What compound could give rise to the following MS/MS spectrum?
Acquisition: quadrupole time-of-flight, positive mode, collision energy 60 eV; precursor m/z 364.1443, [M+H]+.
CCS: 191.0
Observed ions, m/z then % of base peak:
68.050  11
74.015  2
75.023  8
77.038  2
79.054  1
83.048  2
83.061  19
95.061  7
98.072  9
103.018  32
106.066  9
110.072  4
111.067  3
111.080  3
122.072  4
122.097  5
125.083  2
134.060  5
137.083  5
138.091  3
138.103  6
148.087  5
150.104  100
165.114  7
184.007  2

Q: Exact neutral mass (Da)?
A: 363.1365
Q: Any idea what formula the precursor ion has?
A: C16H22N5O3S+
Q: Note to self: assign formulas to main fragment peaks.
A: 150.104 C8H12N3+, 103.018 C7H3O+, 68.050 C4H6N+
Q: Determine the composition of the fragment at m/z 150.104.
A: C8H12N3+
Q: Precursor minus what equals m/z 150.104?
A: C8H10N2O3S
Q: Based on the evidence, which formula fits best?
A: C16H21N5O3S
Q: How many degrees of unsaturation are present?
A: 9
Q: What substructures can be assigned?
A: amide, sulfonamide, benzene ring
Q: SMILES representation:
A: CCc1nc2n(n1)CCCC2NS(=O)(=O)c1ccc(C(=O)NC)cc1
